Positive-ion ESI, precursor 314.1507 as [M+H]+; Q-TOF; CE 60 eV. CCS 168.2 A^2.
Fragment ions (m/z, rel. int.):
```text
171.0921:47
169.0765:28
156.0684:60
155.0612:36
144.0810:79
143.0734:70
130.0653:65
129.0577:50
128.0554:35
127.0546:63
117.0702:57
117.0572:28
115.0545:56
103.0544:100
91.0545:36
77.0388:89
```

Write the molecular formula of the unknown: C17H19N3O3. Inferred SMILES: COC(=O)C1CC1C(=O)NC(C)c1cccc(-n2cccn2)c1. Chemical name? methyl 2-({1-[3-(1H-pyrazol-1-yl)phenyl]ethyl}carbamoyl)cyclopropane-1-carboxylate.
